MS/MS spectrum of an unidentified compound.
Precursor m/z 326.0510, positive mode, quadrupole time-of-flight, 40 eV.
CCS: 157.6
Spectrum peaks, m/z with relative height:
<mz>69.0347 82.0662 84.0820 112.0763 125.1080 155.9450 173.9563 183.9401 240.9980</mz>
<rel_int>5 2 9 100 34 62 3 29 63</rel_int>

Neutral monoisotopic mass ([M+H]+): 326.0510 - 1.0073 = 325.0437 Da
Elemental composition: C13H16BrN3O2, +3.5 ppm, RDBE 7.
Explaining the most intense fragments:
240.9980 C9H10BrN2O+, loss of C4H7NO
183.9401 C6H3BrNO+, loss of C7H14N2O
155.9450 C5H3BrN+, loss of C8H14N2O2
125.1080 C7H13N2+, loss of C6H4BrNO2
112.0763 C6H10NO+, loss of C7H7BrN2O
84.0820 C5H10N+, loss of C8H7BrN2O2
69.0347 C4H5O+, loss of C9H12BrN3O
Putative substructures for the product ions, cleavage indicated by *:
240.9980 *CCN(C)C(=O)c1ncccc1Br
183.9401 *C(=O)c1ncccc1Br
155.9450 *c1ncccc1Br
112.0763 *CCN1CCCC1=O
The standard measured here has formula C13H16BrN3O2 and structure CN(CCN1CCCC1=O)C(=O)c1ncccc1Br.
